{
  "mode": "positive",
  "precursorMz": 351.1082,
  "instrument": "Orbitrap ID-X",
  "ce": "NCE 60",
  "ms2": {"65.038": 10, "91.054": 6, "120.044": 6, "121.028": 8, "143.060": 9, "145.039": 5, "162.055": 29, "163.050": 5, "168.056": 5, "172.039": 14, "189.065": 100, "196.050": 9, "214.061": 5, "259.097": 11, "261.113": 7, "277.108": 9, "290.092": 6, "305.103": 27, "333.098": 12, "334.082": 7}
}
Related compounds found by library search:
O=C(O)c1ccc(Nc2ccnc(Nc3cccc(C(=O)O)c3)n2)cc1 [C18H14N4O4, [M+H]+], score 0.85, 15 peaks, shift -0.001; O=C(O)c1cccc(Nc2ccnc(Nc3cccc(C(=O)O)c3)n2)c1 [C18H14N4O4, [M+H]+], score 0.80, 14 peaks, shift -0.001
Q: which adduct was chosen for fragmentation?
[M+H]+
Formula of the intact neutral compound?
C18H14N4O4
Product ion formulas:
334.082 C18H12N3O4+, 333.098 C18H13N4O3+, 305.103 C17H13N4O2+, 277.108 C16H13N4O+, 261.113 C16H13N4+, 259.097 C16H11N4+, 196.050 C11H6N3O+, 121.028 C7H5O2+
Which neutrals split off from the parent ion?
H3N (ammonia) to 334.082, H2O (water) to 333.098, CH2O2 (formic acid (or H2O + CO)) to 305.103
What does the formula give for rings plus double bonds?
14
Does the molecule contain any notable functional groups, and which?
carboxylic acid; aniline nitrogen; benzene ring; pyrimidine
Enter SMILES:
O=C(O)c1ccc(Nc2nccc(Nc3cccc(C(=O)O)c3)n2)cc1
